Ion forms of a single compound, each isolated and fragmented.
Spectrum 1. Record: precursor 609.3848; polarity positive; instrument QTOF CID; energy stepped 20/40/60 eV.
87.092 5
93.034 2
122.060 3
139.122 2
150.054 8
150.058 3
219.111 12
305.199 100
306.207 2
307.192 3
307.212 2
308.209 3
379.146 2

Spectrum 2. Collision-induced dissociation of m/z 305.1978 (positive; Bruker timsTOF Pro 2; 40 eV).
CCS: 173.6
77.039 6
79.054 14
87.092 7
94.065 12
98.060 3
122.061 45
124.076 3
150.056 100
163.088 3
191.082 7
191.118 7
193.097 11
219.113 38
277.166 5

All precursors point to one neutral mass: 304.1888 from 609.3848 as [2M+H]+, 304.1905 from 305.1978 as [M+H]+.
What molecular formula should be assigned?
C16H24N4O2
Which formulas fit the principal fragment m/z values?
from the [M+H]+ precursor, 219.113 C12H15N2O2+; 150.056 C8H8NO2+; 122.061 C7H8NO+; 94.065 C6H8N+; 79.054 C6H7+
Identify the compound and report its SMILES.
CCc1cc(C(=O)N2CCC(N3CCNCC3)C2)cc(=O)[nH]1
Name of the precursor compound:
6-ethyl-4-[3-(piperazin-1-yl)pyrrolidine-1-carbonyl]-1,2-dihydropyridin-2-one
